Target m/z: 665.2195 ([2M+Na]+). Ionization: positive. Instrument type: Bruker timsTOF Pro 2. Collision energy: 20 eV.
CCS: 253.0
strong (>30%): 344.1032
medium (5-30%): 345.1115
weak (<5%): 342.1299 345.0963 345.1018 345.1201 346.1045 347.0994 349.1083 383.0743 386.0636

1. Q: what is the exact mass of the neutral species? 321.1147
2. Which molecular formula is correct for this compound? C15H19N3O3S
3. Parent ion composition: C30H38N6NaO6S2+
